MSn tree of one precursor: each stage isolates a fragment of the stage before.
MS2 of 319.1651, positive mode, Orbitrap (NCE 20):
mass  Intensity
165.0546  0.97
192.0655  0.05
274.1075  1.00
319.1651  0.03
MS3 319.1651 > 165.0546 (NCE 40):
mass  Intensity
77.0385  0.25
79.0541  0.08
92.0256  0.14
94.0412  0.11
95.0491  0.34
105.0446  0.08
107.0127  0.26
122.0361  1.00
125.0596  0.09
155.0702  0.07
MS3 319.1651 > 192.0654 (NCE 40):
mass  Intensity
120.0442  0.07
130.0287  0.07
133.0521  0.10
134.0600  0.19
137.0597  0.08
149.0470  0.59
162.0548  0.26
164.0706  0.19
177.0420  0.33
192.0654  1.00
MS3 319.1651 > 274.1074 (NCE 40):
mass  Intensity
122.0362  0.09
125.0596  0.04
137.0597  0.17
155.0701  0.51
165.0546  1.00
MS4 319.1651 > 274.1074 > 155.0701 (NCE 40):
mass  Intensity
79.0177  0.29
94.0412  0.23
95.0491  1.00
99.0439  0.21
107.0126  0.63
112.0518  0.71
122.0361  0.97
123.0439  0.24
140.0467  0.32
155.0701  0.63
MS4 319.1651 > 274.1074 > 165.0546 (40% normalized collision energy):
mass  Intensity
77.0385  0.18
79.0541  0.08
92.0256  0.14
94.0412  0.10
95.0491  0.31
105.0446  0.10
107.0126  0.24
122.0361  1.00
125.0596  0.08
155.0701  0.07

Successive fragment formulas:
C17H23N2O4+ -(C8H14N2O)-> C9H9O3+
C17H23N2O4+ -(C7H13NO)-> C10H10NO3+
C17H23N2O4+ -(C2H7N)-> C15H16NO4+ -(C6H7NO)-> C9H9O3+
- What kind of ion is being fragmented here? [M+H]+
- Deduce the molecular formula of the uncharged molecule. C17H22N2O4
- 2D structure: COc1cc(OC)cc(C(=O)NCC(c2ccco2)N(C)C)c1
